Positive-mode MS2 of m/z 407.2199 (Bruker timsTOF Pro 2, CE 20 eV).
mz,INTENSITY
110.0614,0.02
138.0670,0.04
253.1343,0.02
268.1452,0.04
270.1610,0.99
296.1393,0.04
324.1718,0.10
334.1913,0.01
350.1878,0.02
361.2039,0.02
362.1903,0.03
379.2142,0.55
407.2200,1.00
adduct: [M+H]+
formula: C22H26N6O2
smiles: COc1ccccc1-c1ccnc(C2CCN(C(=O)CCCc3c[nH]nn3)CC2)n1
